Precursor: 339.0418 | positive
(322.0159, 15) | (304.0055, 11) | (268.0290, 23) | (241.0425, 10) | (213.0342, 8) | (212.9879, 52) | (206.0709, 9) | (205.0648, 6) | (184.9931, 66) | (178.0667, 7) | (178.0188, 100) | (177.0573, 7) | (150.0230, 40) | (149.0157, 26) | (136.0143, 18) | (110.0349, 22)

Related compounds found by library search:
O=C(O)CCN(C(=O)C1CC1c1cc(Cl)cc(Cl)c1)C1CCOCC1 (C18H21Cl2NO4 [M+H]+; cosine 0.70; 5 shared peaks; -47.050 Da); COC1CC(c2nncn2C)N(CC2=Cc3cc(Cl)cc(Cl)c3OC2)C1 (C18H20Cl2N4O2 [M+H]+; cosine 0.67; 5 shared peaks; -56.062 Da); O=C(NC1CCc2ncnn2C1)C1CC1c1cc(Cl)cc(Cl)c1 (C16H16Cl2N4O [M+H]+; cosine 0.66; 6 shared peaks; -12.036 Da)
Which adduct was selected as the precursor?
[M+H]+
Empirical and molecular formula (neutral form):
C14H12Cl2N4O2
Note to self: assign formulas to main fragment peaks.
212.9879 C10H7Cl2O+; 184.9931 C9H7Cl2+; 150.0230 C9H7Cl+; 149.0157 C9H6Cl+; 110.0349 C4H4N3O+
Name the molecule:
5-[2-(3,5-dichlorophenyl)cyclopropaneamido]-1H-pyrazole-3-carboxamide
Give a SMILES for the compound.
NC(=O)c1cc(NC(=O)C2CC2c2cc(Cl)cc(Cl)c2)[nH]n1
MS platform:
Bruker timsTOF Pro 2
Which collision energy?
40 eV
CCS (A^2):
282.3
